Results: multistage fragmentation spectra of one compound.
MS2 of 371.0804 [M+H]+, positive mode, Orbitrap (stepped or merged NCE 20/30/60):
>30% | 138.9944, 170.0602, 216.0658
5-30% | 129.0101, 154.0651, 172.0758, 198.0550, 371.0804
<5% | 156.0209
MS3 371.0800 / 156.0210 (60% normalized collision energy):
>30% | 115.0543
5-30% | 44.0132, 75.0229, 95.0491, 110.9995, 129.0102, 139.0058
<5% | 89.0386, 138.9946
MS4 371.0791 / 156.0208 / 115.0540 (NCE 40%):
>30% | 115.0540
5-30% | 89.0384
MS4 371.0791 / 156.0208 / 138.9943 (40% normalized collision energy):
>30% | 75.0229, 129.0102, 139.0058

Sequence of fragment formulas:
C19H16ClN2O4+, minus C12H9NO3 gives C7H7ClNO+, minus H3N gives C7H4ClO+
Deduce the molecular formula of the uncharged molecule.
C19H15ClN2O4
State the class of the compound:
Benzoic acids and derivatives
Top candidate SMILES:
O=C(NC(Cc1cc(=O)[nH]c2ccccc12)C(=O)O)c1ccc(Cl)cc1
Library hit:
rebamipide
